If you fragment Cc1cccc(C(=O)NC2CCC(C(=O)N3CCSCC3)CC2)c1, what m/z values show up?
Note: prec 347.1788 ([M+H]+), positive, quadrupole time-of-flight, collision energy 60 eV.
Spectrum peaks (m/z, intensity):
65.0398 2
79.0549 3
81.0710 8
91.0547 100
104.0534 5
119.0496 41
